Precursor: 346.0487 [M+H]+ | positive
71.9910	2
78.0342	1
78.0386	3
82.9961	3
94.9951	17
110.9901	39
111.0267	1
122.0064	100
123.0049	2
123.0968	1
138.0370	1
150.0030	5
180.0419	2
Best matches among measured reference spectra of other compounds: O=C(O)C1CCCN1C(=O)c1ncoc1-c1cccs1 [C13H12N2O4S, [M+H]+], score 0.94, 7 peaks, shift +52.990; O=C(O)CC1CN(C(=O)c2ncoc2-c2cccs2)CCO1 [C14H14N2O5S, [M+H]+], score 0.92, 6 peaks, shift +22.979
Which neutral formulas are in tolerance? C18H16ClNS2 (+0.4 ppm), C15H11N3O5S (-1.5 ppm), C10H17ClNO8P (+9.8 ppm); 108 CHNOPSFCl formulas within 10 ppm
Molecular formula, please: C15H11N3O5S
Total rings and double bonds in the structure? 12
Structural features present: amide; methoxy; nitro; benzene ring; thiophene
Give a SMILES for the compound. COc1ccc([N+](=O)[O-])cc1NC(=O)c1ncoc1-c1cccs1
What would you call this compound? N-(2-methoxy-5-nitrophenyl)-5-(thiophen-2-yl)-1,3-oxazole-4-carboxamide
MS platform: Bruker timsTOF Pro 2
Which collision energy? 60 eV
Collision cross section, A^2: 175.9
